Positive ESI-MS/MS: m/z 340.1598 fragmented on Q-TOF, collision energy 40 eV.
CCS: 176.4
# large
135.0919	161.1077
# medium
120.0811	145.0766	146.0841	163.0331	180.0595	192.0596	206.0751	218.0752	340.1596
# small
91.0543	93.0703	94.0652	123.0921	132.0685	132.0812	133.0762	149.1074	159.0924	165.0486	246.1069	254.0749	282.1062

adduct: [M+H]+
formula: C18H21N5S
smiles: Cc1nccc(C2CCCN(c3nc(C)nc4scc(C)c34)C2)n1
